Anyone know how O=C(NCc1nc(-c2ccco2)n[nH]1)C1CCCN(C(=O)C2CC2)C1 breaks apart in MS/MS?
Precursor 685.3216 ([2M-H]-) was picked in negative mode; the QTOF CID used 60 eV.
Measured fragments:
98.0613 (I=37) C5H8NO-
134.0361 (I=27) C6H4N3O-
163.0631 (I=125) C7H7N4O-
164.0467 (I=85)
195.1140 (I=186) C10H15N2O2-
245.1045 (I=35) C12H13N4O2-
257.1046 (I=75) C13H13N4O2-
342.1584 (I=1000) C17H20N5O3-
